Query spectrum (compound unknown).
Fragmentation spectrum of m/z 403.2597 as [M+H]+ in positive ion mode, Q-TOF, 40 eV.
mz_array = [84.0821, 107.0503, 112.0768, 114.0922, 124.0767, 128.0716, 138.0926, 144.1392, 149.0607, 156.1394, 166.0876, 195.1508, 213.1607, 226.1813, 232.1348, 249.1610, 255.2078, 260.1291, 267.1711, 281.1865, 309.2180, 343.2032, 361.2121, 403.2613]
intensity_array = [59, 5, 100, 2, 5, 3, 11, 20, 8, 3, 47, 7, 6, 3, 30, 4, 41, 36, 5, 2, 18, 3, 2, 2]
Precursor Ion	C23H35N2O4+
Fragments	309.2180 C17H29N2O3+; 260.1291 C15H18NO3+; 255.2078 C14H27N2O2+; 232.1348 C14H18NO2+; 166.0876 C9H12NO2+; 144.1392 C8H18NO+; 112.0768 C6H10NO+; 84.0821 C5H10N+
Formula	C23H34N2O4
Rdbe	8
Smiles	CC(C)OC1CCN(C(=O)C2CCCN(C(=O)CCOc3ccccc3)C2)CC1
Name	3-phenoxy-1-{3-[4-(propan-2-yloxy)piperidine-1-carbonyl]piperidin-1-yl}propan-1-one
